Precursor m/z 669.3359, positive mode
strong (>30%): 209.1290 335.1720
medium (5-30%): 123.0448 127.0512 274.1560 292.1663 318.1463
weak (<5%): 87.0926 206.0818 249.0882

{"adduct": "[2M+H]+", "formula": "C16H22N4O4", "fragments": "335.1720 C16H23N4O4+, 292.1663 C15H22N3O3+, 209.1290 C11H17N2O2+, 127.0512 C5H7N2O2+, 123.0448 C7H7O2+", "groups": "amide, urea, piperazine, furan", "smiles": "Cc1oc(C)cc1C(=O)N1CCN(C(=O)C2(NC(N)=O)CC2)CC1", "name": "{1-[4-(2,5-dimethylfuran-3-carbonyl)piperazine-1-carbonyl]cyclopropyl}urea", "instrument": "Bruker timsTOF Pro 2", "collision_energy": "40 eV", "ccs": "246.6"}
